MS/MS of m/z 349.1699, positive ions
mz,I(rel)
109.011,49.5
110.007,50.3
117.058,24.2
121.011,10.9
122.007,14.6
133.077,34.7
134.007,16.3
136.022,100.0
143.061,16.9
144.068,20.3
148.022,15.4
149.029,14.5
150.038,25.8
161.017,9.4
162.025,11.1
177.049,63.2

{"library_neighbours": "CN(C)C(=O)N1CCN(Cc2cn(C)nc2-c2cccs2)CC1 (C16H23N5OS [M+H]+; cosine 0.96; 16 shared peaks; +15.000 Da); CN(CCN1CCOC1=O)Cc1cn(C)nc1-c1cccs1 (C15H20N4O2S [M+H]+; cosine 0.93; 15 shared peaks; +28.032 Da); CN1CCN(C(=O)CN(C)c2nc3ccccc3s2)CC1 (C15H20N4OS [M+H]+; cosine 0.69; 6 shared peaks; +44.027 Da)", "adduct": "[M+H]+", "candidate_formulas": "C14H25FN4O3S (-1.5 ppm), C17H24N4O2S (+1.8 ppm), C14H28N4O2S2 (-7.9 ppm); 58 CHNOPSFCl formulas within 10 ppm", "formula": "C17H24N4O2S", "fragments": "177.049 C9H9N2S+; 144.068 C9H8N2+; 133.077 C8H9N2+", "rdbe": "8", "smiles": "CCOC(=O)NC1CCCN(Cc2cn(C)nc2-c2cccs2)C1", "instrument": "Bruker timsTOF Pro 2", "collision_energy": "60 eV", "ccs": "181.7"}
